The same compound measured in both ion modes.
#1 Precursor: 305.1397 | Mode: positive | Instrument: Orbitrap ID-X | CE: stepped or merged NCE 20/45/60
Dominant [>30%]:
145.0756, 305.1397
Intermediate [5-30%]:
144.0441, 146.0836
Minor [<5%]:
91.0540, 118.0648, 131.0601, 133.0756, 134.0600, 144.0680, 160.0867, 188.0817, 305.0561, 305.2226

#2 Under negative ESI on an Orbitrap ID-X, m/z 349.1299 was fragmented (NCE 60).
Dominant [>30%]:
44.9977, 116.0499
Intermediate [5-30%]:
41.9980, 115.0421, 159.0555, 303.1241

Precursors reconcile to 304.1324 from 305.1397 as [M+H]+, 304.1317 from 349.1299 as [M+HCOO]-.
Formula: C18H16N4O
Fragments: from the [M+HCOO]- precursor, 303.1241 C18H15N4O-; 159.0555 C9H7N2O-; 116.0499 C8H6N-; 115.0421 C8H5N-; 41.9980 CNO-
Name: N-[(1-METHYL-1H-1,3-BENZODIAZOL-5-YL)METHYL]-1H-INDOLE-6-CARBOXAMIDE
Smiles: Cn1cnc2cc(CNC(=O)c3ccc4cc[nH]c4c3)ccc21
